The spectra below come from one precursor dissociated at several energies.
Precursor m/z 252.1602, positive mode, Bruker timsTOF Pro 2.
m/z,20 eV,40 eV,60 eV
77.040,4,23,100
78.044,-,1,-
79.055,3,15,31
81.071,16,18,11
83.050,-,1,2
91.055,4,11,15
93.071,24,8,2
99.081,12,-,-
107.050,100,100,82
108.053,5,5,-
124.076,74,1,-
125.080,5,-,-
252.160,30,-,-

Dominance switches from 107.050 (C7H7O+) to 77.040 (C6H5+) across the collision energy range.
1. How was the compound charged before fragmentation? [M+H]+
2. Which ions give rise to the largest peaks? 124.076 C7H10NO+, 107.050 C7H7O+, 99.081 C6H11O+, 93.071 C7H9+, 91.055 C7H7+, 81.071 C6H9+, 79.055 C6H7+, 77.040 C6H5+
3. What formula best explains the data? C14H21NO3
4. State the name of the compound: 3-({[4-(2-hydroxyethyl)oxan-4-yl]amino}methyl)phenol
5. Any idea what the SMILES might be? OCCC1(NCc2cccc(O)c2)CCOCC1
